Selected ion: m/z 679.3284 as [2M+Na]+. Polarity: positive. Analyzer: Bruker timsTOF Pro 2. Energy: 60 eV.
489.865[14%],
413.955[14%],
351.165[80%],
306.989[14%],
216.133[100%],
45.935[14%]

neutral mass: 328.1699
formula: C18H21FN4O
precursor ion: C36H42F2N8NaO2+
